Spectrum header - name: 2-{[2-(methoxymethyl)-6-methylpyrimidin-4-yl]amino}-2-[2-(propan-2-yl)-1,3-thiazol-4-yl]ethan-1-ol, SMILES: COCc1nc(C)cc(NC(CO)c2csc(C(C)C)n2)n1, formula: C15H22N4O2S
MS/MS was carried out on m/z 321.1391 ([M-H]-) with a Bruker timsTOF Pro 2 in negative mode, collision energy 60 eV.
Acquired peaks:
strong (>30%): 152.083
medium (5-30%): 121.065 151.088
weak (<5%): 101.043 121.077 122.073 138.024 139.032
CCS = 182.5
